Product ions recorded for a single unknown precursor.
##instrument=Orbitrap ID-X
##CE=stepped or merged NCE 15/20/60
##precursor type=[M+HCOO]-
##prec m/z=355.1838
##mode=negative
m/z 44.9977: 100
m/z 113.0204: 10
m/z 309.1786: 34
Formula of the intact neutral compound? C17H24F2N2O
Compound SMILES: CC(NC(=O)C(N)CC1CCCCC1)c1ccc(F)c(F)c1
